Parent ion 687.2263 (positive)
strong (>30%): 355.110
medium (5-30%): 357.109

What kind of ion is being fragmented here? [2M+Na]+. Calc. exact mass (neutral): 332.1195. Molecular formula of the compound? C17H20N2O3S. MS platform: Bruker timsTOF Pro 2. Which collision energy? 20 eV. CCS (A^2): 246.4.
